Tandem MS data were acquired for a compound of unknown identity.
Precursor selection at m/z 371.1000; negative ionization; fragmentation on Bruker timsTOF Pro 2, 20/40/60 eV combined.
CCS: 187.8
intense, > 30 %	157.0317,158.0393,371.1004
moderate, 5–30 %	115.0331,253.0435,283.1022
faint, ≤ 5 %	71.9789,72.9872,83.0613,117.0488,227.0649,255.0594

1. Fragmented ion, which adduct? [M-H]-
2. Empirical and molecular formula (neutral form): C15H18F2N4O3S
3. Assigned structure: CCCn1c(O)nnc1SC(C)C(=O)Nc1ccc(OC(F)F)cc1
